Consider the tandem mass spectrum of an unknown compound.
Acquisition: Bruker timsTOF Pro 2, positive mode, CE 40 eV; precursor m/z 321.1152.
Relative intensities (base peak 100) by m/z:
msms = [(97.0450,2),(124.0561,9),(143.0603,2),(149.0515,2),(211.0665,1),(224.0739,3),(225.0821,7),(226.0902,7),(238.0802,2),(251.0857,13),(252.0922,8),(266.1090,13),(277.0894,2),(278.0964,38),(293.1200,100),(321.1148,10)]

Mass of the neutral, [M+H]+ basis: 321.1152 - 1.0073 = 320.1079 Da
Accurate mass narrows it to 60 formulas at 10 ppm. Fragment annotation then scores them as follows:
C12H21ClN4O2S +1.7 ppm, 88%
C18H13FN4O +1.8 ppm, 93%
C11H21N4O3PS +2.3 ppm, 89%
C8H11F3N10O +3.1 ppm, 88%
Most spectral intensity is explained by C18H13FN4O; it sits at +1.8 ppm with RDBE 14.
Sub-formulas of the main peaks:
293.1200 C17H14FN4+, loss of carbon monoxide (CO)
226.0902 C14H11FN2+, loss of C4H3N2O
225.0821 C14H10FN2+, loss of C4H4N2O
Fragment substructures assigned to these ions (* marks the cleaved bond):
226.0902 *c1ccc(-c2nc3cc(F)ccc3n2C)cc1
225.0821 *c1ccc(-c2nc3cc(F)ccc3n2C)cc1
The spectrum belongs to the C18H13FN4O compound Cn1c(-c2ccc(Oc3cnccn3)cc2)nc2cc(F)ccc21.
